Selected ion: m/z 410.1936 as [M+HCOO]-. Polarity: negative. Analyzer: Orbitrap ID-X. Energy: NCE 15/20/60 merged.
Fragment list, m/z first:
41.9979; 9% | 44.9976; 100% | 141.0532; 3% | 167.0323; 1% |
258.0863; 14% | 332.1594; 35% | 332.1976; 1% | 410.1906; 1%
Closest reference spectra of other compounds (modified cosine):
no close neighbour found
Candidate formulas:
C18H27N3O5 (+0.9 ppm), C19H31N3S2 (-1.5 ppm), C11H24F5N7O (-2.3 ppm), C19H23N7O (-2.8 ppm), C19H28FN3OS (+4.6 ppm); 21 CHNOPSFCl formulas within 5 ppm
Formula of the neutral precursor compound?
C18H27N3O5
Report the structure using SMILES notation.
C(=O)(OC)C(Cc1ccccc1)NC(=O)NCCNC(=O)OC(C)(C)C
Which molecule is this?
methyl N-({2-[(tert-butoxycarbonyl)amino]ethyl}carbamoyl)-L-phenylalaninate
